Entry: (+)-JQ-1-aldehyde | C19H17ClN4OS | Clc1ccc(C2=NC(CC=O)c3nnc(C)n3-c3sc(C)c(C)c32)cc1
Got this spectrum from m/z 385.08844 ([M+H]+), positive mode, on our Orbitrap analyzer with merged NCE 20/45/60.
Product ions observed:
159.09171 999
385.08890 711 C19H18ClN4OS+
289.05656 532
160.07561 340 C10H10NO+
130.06479 295 C9H8N+
274.04575 243 C15H13ClNS+
138.99409 177
177.04781 169 C9H9N2S+
342.07040 152
223.05405 121
